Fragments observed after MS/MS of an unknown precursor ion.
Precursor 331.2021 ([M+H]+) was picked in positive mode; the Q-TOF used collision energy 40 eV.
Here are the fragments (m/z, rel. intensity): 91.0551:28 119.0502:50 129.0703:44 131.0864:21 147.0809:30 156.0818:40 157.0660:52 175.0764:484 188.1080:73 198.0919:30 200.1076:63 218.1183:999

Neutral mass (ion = [M+H]+): 331.2021 - 1.0073 = 330.1948 Da.
Accurate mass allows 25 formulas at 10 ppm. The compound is C19H26N2O3 (+1.5 ppm, 8 rings plus double bonds).
Here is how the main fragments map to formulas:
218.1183 C13H16NO2+, loss of C6H11NO
200.1076 C13H14NO+, loss of C6H13NO2
188.1080 C12H14NO+, loss of C7H13NO2
175.0764 C11H11O2+, loss of C8H16N2O
157.0660 C11H9O+, loss of C8H18N2O2
Candidate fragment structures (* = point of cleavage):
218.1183 *CCN(*)C(=O)c1cccc(C2CCOC2)c1
175.0764 *C(=O)c1cccc(C2CCOC2)c1
Solution: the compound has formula C19H26N2O3 and SMILES CC(C)CC1C(=O)NCCN1C(=O)c1cccc(C2CCOC2)c1.
